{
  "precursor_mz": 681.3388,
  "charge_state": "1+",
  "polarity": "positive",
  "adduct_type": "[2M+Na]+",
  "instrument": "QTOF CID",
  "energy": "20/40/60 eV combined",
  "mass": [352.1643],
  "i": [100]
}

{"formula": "C18H23N3O3", "fragments": "352.1643 C18H23N3NaO3+"}
